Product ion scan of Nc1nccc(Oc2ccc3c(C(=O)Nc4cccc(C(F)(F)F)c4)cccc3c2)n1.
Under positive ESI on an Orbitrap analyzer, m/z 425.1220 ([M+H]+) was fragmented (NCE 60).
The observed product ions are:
30-100%	70.028	154.041	236.082 [C14H10N3O+]	264.078 [C15H10N3O2+]
5-30%	94.040 [C4H4N3+]	112.050 [C4H6N3O+]	115.054 [C9H7+]	143.049 [C10H7O+]	160.037 [C7H5F3N+]	168.026 [C8H4F2NO+]	169.076	171.044 [C11H7O2+]	195.055	208.087 [C13H10N3+]	221.071 [C14H9N2O+]	235.074
